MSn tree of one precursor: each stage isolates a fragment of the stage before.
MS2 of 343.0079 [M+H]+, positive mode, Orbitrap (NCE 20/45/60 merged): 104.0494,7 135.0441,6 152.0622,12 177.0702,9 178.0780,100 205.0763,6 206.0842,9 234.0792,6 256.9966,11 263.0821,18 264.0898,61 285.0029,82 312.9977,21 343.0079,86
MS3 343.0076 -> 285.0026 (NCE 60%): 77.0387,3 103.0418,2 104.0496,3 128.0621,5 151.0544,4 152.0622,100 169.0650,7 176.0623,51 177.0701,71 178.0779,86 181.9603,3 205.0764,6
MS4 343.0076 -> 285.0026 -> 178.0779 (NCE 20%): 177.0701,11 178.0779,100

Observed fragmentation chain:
C16H12BrN2O2+ -(C2H2O2)-> C14H10BrN2+
formula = C16H11BrN2O2
smiles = c1(-c2cc(-c3cccc(Br)c3)n[nH]2)ccc2c(c1)OCO2
